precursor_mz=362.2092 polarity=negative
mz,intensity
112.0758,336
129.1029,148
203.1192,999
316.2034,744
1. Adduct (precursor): [M+HCOO]-
2. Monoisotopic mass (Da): 317.2103
3. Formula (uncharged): C18H27N3O2
4. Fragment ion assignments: 316.2034 C18H26N3O2-, 203.1192 C12H15N2O-, 129.1029 C6H13N2O-, 112.0758 C6H10NO-
5. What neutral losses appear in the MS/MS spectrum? CH2O2 (formic acid from the adduct) to 316.2034
6. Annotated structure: Cc1ccccc1C1(CNC(=O)NCCC(=O)NC(C)C)CC1
7. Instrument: Bruker timsTOF Pro 2
8. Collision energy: 20 eV
9. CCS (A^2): 191.9
